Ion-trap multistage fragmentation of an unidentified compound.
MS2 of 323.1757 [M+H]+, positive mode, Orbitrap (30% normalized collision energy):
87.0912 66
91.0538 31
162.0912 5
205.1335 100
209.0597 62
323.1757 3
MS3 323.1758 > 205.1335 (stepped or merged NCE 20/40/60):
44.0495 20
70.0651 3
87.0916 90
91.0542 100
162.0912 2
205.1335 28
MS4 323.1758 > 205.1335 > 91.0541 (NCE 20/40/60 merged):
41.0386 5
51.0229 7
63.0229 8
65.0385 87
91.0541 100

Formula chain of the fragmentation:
C20H23N2O2+ -(C8H6O)-> C12H17N2O+ -(C5H10N2O)-> C7H7+
{"formula": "C20H22N2O2", "smiles": "O=C(Cc1ccccc1)N1CCN(C(=O)Cc2ccccc2)CC1", "name": "1,4-bis(phenylacetyl)piperazine"}
